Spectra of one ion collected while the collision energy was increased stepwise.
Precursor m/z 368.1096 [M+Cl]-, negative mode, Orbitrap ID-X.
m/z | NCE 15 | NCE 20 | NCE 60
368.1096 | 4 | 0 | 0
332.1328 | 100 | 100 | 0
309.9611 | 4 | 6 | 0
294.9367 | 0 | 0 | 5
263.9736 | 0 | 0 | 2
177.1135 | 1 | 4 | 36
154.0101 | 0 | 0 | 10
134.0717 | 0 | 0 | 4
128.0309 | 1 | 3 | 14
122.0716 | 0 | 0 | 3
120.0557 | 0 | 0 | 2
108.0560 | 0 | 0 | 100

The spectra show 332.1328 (C16H16F2N5O-) as the strongest signal at low energy, with 108.0560 (C5H6N3-) taking its place at high energy.
formula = C16H17F2N5O
smiles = Cc1ccc(N2CCN(C(=O)Nc3cc(F)cc(F)c3)CC2)nn1
name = N-(3,5-difluorophenyl)-4-(6-methylpyridazin-3-yl)piperazine-1-carboxamide
